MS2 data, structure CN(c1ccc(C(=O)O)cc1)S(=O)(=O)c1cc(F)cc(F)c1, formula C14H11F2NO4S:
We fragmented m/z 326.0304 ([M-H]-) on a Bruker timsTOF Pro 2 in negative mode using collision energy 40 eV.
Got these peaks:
# ABUNDANT (>30%)
113.021 [C6H3F2-] 176.983 [C6H3F2O2S-]
# LESS ABUNDANT (5-30%)
93.015 [C6H2F-] 105.059 129.016 160.988
# LOW ABUNDANCE (<5%)
140.982 [C6H2FOS-]
Collision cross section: 173.7
